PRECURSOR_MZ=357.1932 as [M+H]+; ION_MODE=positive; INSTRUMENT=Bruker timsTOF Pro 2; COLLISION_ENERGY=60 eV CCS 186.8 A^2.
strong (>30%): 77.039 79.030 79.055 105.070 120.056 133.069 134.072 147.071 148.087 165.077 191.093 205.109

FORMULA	C19H24N4O3
SMILES	CNC(=O)c1ccc(N2CC(COc3ccccc3)OC(C)(C)C2)nn1
